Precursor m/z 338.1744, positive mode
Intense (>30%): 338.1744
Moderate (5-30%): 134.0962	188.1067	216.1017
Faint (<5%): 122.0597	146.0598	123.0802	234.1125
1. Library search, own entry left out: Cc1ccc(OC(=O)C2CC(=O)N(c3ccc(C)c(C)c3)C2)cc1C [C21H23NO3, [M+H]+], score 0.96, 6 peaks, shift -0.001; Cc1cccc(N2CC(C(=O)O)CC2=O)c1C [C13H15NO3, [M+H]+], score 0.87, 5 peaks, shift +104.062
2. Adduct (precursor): [M+H]+
3. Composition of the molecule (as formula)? C21H23NO3
4. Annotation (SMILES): c1cc(C)cc(OC(=O)C2CC(=O)N(c3ccc(C)cc3C)C2)c1C
5. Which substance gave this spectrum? 2,5-dimethylphenyl 1-(2,4-dimethylphenyl)-5-oxo-3-pyrrolidinecarboxylate
6. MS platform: Orbitrap ID-X
7. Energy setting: NCE 20%
